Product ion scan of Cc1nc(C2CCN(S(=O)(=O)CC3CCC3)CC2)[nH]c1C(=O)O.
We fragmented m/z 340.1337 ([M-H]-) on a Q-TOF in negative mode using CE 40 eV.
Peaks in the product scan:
abundant (over 30%): 164.119 [C9H14N3-] | less abundant (5 to 30%): 135.093 [C8H11N2-]; 162.104 [C9H12N3-]; 208.109 [C10H14N3O2-] | low abundance (up to 5%): 148.044 [C5H10NO2S-]
Collision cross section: 179.8
